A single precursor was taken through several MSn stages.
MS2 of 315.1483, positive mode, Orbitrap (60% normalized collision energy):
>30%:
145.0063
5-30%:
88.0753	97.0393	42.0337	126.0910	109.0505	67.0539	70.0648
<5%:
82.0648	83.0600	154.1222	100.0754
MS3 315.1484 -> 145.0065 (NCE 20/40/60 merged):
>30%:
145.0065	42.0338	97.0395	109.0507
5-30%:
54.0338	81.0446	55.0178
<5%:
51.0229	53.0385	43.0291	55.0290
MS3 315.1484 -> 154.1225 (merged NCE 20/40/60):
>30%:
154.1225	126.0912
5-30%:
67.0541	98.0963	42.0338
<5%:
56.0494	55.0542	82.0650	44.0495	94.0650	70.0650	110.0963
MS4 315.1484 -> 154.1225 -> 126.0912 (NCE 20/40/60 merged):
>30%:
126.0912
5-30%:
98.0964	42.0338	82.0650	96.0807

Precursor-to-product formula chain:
C13H23N4O3S+ -(C9H18N2O)-> C4H5N2O2S+
C13H23N4O3S+ -(C4H7N3O2S)-> C9H16NO+ -(C2H4)-> C7H12NO+
ADDUCT: [M+H]+
FORMULA: C13H22N4O3S
SMILES: Cn1cc(S(=O)(=O)NCC2(N3CCOCC3)CCC2)cn1
